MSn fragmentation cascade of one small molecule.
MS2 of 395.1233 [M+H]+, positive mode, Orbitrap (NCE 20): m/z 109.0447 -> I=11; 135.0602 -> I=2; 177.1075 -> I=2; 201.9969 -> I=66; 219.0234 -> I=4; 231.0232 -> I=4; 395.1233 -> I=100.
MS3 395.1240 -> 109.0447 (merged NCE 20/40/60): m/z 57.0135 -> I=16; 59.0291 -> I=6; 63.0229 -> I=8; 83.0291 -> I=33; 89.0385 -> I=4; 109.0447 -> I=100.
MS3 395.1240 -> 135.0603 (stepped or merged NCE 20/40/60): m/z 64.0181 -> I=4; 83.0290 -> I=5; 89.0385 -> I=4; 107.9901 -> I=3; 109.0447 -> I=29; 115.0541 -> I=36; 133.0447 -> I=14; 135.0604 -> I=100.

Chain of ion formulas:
C19H21F2N2O3S+ -(C12H15FN2O3S)-> C7H6F+
C19H21F2N2O3S+ -(C10H13FN2O3S)-> C9H8F+
Elemental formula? C19H20F2N2O3S. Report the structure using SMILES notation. NS(=O)(=O)c1cc(C(=O)N2CCCCC2Cc2ccc(F)cc2)ccc1F.
